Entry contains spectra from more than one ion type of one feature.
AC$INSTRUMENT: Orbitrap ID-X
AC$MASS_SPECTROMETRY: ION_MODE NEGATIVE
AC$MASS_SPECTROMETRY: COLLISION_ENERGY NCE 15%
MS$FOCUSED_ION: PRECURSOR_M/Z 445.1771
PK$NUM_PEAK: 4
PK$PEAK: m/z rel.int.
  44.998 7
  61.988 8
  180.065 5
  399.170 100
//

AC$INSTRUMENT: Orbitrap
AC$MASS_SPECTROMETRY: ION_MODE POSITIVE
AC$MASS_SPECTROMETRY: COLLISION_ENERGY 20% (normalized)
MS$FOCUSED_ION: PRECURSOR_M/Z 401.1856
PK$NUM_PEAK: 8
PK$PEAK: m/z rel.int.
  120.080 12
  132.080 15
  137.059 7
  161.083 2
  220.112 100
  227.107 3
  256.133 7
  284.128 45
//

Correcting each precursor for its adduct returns 400.1789 from 445.1771 as [M+HCOO]-, 400.1783 from 401.1856 as [M+H]+.
formula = C25H24N2O3
fragments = from the [M+H]+ precursor, 284.128 C17H18NO3+; 256.133 C16H18NO2+; 220.112 C16H14N+; 132.080 C9H10N+; 120.080 C8H10N+
smiles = COc1ccc(OCC(=O)NCC(c2ccccc2)c2c[nH]c3ccccc23)cc1
